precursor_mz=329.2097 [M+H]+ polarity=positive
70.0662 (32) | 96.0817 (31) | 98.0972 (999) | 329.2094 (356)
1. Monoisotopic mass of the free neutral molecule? 328.2012
2. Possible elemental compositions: C11H26F2N6O3 (-3.1 ppm), C17H24N6O (+3.9 ppm), C17H32N2S2 (+5.3 ppm); 24 CHNOPSFCl formulas within 10 ppm
3. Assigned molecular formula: C17H24N6O
4. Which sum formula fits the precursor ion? C17H25N6O+
5. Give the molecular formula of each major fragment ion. 98.0972 C6H12N+; 96.0817 C6H10N+; 70.0662 C4H8N+
6. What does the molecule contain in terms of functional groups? tertiary amine; pyridine; piperidine; piperazine; pyrimidine
7. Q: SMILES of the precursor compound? CN1CCCC(N2CCN(c3nccc4c(=O)[nH]cnc34)CC2)C1
8. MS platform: Bruker timsTOF Pro 2
9. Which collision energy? 20/40/60 eV combined
10. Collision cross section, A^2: 181.0
